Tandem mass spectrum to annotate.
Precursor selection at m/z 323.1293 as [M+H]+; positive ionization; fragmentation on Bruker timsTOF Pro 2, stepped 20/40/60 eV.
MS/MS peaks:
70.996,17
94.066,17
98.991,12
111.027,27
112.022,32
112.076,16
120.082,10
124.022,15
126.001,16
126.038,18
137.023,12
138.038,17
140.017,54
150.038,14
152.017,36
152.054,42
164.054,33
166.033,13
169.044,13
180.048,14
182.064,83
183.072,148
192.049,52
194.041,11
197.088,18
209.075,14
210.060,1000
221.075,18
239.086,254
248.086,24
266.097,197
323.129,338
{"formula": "C13H18N6O2S", "smiles": "Cc1nc(C2CCCOC2)sc1C(=O)NCc1nnnn1C"}
